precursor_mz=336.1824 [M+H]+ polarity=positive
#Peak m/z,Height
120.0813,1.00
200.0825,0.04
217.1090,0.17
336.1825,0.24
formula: C19H21N5O
fragments: 217.1090 C11H13N4O+, 200.0825 C11H10N3O+, 120.0813 C8H10N+
rdbe: 12
smiles: Cc1cnccc1CCNC(=O)Nc1cnn(-c2ccccc2)c1C
instrument: Bruker timsTOF Pro 2
collision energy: 20 eV
ccs: 190.2
